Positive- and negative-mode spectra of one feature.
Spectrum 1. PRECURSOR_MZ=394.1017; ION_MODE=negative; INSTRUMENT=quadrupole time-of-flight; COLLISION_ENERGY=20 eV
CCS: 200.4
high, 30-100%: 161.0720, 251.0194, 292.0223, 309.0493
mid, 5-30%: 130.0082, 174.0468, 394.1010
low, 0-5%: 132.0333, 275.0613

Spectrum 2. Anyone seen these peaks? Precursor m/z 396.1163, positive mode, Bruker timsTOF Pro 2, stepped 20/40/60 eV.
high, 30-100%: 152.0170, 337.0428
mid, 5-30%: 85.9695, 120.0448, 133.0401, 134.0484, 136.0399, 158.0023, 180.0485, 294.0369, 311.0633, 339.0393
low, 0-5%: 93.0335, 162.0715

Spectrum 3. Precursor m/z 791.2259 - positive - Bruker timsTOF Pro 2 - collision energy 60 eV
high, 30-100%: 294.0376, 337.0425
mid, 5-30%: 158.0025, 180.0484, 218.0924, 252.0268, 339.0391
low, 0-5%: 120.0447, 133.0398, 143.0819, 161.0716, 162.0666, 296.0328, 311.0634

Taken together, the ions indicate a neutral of 395.1090 from 394.1017 as [M-H]-, 395.1090 from 396.1163 as [M+H]+, 395.1093 from 791.2259 as [2M+H]+.
Write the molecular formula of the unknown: C16H21N5O3S2. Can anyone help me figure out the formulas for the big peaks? from the [M+H]+ precursor, 337.0428 C13H13N4O3S2+; 311.0633 C12H15N4O2S2+; 294.0369 C12H12N3O2S2+; 120.0448 C7H6NO+; 85.9695 C2NOS+. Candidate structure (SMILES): CCOc1ccccc1Nc1nnc(SCC(=O)NC(=O)NC(C)C)s1. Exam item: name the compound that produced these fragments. 1-[2-({5-[(2-ethoxyphenyl)amino]-1,3,4-thiadiazol-2-yl}sulfanyl)acetyl]-3-(propan-2-yl)urea.
